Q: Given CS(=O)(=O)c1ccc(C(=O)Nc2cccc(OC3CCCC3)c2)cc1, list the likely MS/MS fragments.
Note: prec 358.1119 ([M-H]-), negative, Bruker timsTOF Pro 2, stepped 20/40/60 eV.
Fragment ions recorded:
76.0324 23 C6H4-
78.9866 69 CH3O2S-
134.0250 262 C7H4NO2-
139.9941 118 C6H4O2S-
155.0173 243 C7H7O2S-
209.0489 56 C13H7NO2-
211.0645 28 C13H9NO2-
288.0345 150 C14H10NO4S-
290.0496 52 C14H12NO4S-
358.1124 999 C19H20NO4S-
CCS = 196.8
